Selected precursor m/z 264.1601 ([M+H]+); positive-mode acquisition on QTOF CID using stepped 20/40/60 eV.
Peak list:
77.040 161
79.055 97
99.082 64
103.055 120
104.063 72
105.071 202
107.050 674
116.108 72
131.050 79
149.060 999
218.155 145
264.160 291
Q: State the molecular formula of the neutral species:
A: C15H21NO3
Q: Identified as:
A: 2-{4-[(3,3-dimethylbutanamido)methyl]phenyl}acetic acid
Q: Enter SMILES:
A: CC(C)(C)CC(=O)NCc1ccc(CC(=O)O)cc1
